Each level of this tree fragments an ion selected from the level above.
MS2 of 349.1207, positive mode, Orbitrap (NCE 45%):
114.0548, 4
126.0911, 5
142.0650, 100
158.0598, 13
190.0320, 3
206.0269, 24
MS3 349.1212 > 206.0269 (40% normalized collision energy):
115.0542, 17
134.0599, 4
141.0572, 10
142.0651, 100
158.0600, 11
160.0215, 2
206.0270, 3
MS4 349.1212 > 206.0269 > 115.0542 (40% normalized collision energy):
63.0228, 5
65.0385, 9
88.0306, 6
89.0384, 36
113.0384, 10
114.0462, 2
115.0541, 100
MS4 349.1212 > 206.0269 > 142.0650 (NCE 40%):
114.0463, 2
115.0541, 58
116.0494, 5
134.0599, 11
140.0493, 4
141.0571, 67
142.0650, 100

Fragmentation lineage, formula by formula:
C17H21N2O4S+ -(C7H13NO2)-> C10H8NO2S+ -(O2S)-> C10H8N+
- Precursor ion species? [M+H]+
- Neutral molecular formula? C17H20N2O4S
- 2D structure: C1CC(C(=O)O)C(CC)N1S(=O)(=O)c1c(C)ccc2cccnc12
- Which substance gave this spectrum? 2-ethyl-1-[(7-methylquinolin-8-yl)sulfonyl]pyrrolidine-3-carboxylic acid
